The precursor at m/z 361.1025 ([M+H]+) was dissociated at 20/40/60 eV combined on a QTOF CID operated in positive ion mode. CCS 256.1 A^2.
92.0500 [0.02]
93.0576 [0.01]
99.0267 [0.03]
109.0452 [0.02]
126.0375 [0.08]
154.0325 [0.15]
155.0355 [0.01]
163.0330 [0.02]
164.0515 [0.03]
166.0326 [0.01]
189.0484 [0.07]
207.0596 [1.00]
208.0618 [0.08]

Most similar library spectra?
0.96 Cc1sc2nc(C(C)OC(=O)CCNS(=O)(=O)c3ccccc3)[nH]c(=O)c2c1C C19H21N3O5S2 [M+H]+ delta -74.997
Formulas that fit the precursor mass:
C9H19F2N6O3PS (+2.0 ppm), C18H17FN2O3S (+2.3 ppm), C12H19F3N2O5S (-4.0 ppm), C11H21ClN2O9 (+4.6 ppm), C16H17N4O4P (-9.8 ppm); 124 CHNOPSFCl formulas within 10 ppm
Formula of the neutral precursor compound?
C18H17FN2O3S
Diagnostic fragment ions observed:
109.0452 = fluorobenzyl
Functional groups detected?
ester; benzene ring; thiophene; pyrimidine; aryl fluoride
Structure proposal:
c1(CC(=O)OC(C)c2nc3sc(C)c(C)c3c(=O)[nH]2)ccc(F)cc1
